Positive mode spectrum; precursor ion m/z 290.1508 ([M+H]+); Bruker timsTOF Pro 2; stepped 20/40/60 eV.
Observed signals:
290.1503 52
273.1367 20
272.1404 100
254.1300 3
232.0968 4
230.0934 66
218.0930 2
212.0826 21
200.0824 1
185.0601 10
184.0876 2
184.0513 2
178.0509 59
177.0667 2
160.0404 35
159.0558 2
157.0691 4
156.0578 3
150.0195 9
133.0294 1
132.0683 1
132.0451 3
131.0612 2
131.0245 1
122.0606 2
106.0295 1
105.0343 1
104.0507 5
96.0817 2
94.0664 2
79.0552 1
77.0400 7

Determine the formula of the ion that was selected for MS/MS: C15H20N3O3+
How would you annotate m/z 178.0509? C9H8NO3+
Which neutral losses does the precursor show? H2O (water) to 272.1404
Proposed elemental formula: C15H19N3O3
Note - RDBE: 8
Please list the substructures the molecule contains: amide, lactam, primary amine, pyrrolidine, furan
Structure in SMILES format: C1CC2(N)CN(C(=O)c3coc4c3C(=O)NCCC4)CC12
